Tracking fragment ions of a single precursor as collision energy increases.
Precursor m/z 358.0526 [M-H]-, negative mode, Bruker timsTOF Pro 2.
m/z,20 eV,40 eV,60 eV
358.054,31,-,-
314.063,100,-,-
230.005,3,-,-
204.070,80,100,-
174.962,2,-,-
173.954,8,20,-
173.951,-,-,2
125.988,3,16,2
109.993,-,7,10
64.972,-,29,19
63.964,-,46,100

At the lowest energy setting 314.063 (C14H17ClNO3S-) is the base peak; at the highest, 63.964 (O2S-) is.
Q: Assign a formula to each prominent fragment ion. 314.063 C14H17ClNO3S-, 204.070 C8H14NO3S-, 173.954 C6H3ClO2S-, 64.972 HO2S-, 63.964 O2S-. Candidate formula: C15H18ClNO5S. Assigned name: 3-chloro-5-{cyclopropyl[(oxolan-3-yl)methyl]sulfamoyl}benzoic acid. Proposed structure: C(=O)(O)c1cc(Cl)cc(S(=O)(=O)N(CC2CCOC2)C2CC2)c1.
